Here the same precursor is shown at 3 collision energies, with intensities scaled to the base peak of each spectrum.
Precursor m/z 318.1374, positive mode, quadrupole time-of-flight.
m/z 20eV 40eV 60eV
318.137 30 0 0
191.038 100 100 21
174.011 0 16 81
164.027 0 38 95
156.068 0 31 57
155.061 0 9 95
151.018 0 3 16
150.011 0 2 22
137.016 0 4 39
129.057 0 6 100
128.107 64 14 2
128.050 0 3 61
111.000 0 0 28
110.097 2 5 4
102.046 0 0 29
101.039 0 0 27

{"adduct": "[M+H]+", "fragments": "191.038 C10H8ClN2+, 174.011 C10H5ClN+, 156.068 C10H8N2+, 155.061 C10H7N2+, 128.107 C7H14NO+, 128.050 C9H6N+, 111.000 C6H4Cl+", "formula": "C17H20ClN3O", "name": "3-(3-chlorophenyl)-4-{[3-(oxolan-3-yl)azetidin-1-yl]methyl}-1H-pyrazole", "smiles": "Clc1cccc(-c2n[nH]cc2CN2CC(C3CCOC3)C2)c1"}
